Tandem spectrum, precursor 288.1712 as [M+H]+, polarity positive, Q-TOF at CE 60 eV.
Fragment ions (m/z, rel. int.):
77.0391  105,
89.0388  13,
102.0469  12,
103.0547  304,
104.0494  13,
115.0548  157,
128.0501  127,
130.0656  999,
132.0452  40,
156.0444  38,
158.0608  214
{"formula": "C16H21N3O2", "groups": "amide; tertiary amine; benzene ring; pyridine", "smiles": "CC(C)(C)N(CC(N)=O)Cc1cc2ccccc2[nH]c1=O"}
